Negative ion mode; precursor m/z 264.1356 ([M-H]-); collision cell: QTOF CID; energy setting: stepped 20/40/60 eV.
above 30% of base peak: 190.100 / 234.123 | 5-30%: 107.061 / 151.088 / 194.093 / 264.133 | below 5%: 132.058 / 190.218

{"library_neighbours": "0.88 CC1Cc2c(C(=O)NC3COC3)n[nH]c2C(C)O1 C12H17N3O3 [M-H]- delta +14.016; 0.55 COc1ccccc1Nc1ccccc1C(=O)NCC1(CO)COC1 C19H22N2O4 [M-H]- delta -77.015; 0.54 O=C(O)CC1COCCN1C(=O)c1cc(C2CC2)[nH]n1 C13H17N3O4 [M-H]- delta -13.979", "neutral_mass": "265.1426", "candidate_formulas": "C13H19N3O3 (+0.9 ppm), C10H20FN3O4 (-3.4 ppm), C7H20N7O2P (+4.8 ppm), C12H24ClNO3 (-6.0 ppm); 10 CHNOPSFCl formulas within 10 ppm", "formula": "C13H19N3O3", "smiles": "CC1Cc2c(C(=O)NC3(C)COC3)n[nH]c2C(C)O1", "name": "rac-(5R,7S)-5,7-dimethyl-N-(3-methyloxetan-3-yl)-1H,4H,5H,7H-pyrano[3,4-c]pyrazole-3-carboxamide"}
